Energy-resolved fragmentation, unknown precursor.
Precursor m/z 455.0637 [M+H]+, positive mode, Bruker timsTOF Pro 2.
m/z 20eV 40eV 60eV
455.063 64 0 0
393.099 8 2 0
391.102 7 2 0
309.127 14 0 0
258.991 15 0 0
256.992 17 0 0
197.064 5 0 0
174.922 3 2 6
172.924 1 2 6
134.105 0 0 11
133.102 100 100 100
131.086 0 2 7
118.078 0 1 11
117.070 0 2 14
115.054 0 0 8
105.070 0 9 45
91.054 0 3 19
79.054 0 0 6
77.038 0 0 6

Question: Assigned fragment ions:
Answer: 309.127 C15H21N2O3S+; 256.992 C9H10BrN2O2+; 133.102 C10H13+; 118.078 C9H10+; 117.070 C9H9+
Question: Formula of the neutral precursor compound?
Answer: C19H23BrN2O4S
Question: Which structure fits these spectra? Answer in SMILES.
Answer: Cc1cc(C)c(C)c(S(=O)(=O)N2CCN(C(=O)c3ccc(Br)o3)CC2)c1C
